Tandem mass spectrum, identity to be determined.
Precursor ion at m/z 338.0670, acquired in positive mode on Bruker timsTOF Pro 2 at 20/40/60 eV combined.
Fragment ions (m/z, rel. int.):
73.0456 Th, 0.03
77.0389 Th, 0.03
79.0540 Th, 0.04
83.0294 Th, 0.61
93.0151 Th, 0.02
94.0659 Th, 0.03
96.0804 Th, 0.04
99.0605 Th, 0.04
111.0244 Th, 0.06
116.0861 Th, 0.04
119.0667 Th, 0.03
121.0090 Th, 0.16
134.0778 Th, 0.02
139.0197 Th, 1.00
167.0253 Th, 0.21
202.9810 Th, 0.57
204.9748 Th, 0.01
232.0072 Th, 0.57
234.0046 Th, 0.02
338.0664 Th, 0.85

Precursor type [M+H]+; M(neutral) = 338.0670 - 1.0073 = 337.0597 Da.
With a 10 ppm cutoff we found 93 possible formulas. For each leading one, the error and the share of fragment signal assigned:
C13H14F3NO4S +0.5 ppm, 100%
C10H9FN9O2P -1.1 ppm, 99%
C16H11ClF3N3 +1.1 ppm, 100%
C11H9ClFN9O -1.6 ppm, 99%
C9H13F2N7OS2 +1.8 ppm, 100%
Peak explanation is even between C13H14F3NO4S and C16H11ClF3N3. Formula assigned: C13H14F3NO4S (+0.5 ppm, RDBE 6).
Interpreting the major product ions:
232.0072 C8H7FNO4S+, loss of C5H8F2
202.9810 C7H4FO4S+, loss of C6H11F2N
116.0861 C6H11FN+, loss of C7H4F2O4S
111.0244 C6H4FO+, loss of C7H11F2NO3S
99.0605 C6H8F+, loss of C7H7F2NO4S
96.0804 C6H10N+, loss of C7H5F3O4S
83.0294 C5H4F+, loss of C8H11F2NO4S
79.0540 C6H7+, loss of C7H8F3NO4S
Suggested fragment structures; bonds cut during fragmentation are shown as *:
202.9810 *S(=O)(=O)c1ccc(C(=O)O)c(F)c1
Structure: CC1(CC(F)F)CN(S(=O)(=O)c2ccc(C(=O)O)c(F)c2)C1 (C13H14F3NO4S).
